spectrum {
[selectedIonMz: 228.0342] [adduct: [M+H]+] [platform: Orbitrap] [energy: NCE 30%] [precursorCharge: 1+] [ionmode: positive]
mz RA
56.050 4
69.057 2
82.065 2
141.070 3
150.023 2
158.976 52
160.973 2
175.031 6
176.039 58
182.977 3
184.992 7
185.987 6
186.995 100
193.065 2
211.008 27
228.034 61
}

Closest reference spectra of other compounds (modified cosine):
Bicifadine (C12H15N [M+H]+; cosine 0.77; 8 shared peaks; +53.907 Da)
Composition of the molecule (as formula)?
C11H11Cl2N
Assigned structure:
c1c(C23CNCC2C3)ccc(Cl)c1Cl
Can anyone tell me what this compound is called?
Amitifadine
